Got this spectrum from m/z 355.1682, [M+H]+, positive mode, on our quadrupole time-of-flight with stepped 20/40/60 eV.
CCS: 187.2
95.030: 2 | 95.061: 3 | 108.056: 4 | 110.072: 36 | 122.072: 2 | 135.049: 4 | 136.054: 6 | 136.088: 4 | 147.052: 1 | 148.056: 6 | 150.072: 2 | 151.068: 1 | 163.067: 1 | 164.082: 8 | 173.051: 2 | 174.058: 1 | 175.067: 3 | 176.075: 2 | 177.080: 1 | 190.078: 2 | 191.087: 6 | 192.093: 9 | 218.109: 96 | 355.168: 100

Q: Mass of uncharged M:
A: 354.1604
Q: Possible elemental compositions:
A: C18H19FN6O (+1.4 ppm), C13H19F5N6 (+5.0 ppm), C15H29ClFN2O2P (-8.5 ppm); 60 CHNOPSFCl formulas within 10 ppm
Q: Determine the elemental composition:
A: C18H19FN6O
Q: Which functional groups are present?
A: lactam, benzene ring, pyrazole, aryl fluoride
Q: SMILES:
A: Cc1cc(NC2CCN(c3cnn(C)c3)C2=O)nn1-c1cccc(F)c1
